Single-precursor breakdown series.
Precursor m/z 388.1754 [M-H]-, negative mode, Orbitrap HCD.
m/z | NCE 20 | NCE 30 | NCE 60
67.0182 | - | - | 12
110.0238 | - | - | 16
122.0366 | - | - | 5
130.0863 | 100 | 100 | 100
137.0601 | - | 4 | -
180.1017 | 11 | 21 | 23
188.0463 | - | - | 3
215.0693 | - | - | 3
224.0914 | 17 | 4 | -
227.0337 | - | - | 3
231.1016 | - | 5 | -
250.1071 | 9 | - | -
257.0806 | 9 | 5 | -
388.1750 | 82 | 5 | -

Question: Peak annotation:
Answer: 130.0863 C6H12NO2-; 110.0238 C5H4NO2-
Question: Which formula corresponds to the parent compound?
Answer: C21H27NO6
Question: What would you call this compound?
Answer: EiM07-28543
Question: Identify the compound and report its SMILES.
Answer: COc1ccc2c(C)c(CCC(=O)NC(CC(C)C)C(=O)O)c(=O)oc2c1C
